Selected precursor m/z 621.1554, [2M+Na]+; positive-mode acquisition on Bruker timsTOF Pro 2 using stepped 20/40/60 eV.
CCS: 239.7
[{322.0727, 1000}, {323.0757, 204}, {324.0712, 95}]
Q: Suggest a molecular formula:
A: C13H17NO5S
